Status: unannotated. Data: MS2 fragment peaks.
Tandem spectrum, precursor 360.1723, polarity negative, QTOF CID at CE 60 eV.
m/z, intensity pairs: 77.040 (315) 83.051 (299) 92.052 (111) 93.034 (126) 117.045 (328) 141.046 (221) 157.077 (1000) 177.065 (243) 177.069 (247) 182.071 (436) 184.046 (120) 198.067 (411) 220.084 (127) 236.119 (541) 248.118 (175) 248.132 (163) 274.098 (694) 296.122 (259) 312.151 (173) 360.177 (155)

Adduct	[M-H]-
Fragments	274.098 C17H12N3O-, 236.119 C15H14N3-, 198.067 C11H8N3O-, 182.071 C11H8N3-, 177.065 C9H9N2O2-, 157.077 C10H9N2-, 83.051 C5H7O-, 77.040 C6H5-
Formula	C22H23N3O2
Smiles	Cc1cccc(-c2cc(NC(=O)C3CCOCC3)n(-c3ccccc3)n2)c1
Name	N-[3-(3-methylphenyl)-1-phenyl-1H-pyrazol-5-yl]oxane-4-carboxamide
